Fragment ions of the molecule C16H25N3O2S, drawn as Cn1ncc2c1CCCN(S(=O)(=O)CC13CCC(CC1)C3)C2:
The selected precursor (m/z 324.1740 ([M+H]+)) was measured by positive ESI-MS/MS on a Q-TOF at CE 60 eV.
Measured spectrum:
>30%: 150.103 [C8H12N3+],123.093 [C7H11N2+],136.088 [C7H10N3+],122.074,121.077 [C7H9N2+],109.077 [C6H9N2+]
5-30%: 95.063,133.077 [C8H9N2+],119.061 [C7H7N2+],107.061 [C6H7N2+],96.081,94.066 [C6H8N+]
